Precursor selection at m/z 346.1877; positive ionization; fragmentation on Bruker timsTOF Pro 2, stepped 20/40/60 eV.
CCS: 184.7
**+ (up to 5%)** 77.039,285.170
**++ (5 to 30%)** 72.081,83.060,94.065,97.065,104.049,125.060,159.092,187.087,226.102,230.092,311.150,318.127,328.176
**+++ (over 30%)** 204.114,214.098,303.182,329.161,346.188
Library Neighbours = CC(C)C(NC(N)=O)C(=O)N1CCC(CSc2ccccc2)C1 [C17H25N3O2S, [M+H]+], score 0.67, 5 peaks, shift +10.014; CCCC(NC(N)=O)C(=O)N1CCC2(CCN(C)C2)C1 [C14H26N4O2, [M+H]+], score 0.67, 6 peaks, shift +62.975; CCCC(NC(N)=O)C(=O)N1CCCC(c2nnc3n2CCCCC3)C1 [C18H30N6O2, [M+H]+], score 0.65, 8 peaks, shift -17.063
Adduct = [M+H]+
Formula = C17H23N5O3
Precursor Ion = C17H24N5O3+
Fragments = 329.161 C17H21N4O3+; 303.182 C16H23N4O2+; 230.092 C12H12N3O2+; 214.098 C12H12N3O+; 204.114 C11H14N3O+; 159.092 C10H11N2+; 83.060 C4H7N2+; 72.081 C4H10N+
Diagnostic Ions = 72.081 = valine immonium
Rdbe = 9
Smiles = C(NC(N)=O)(C(=O)Nc1c(C)n(C)n(-c2ccccc2)c1=O)C(C)C
